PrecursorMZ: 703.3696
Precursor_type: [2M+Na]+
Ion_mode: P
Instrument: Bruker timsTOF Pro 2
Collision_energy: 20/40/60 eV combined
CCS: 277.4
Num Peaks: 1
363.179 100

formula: C19H24N4O2
precursor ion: C38H48N8NaO4+
fragments: 363.179 C19H24N4NaO2+
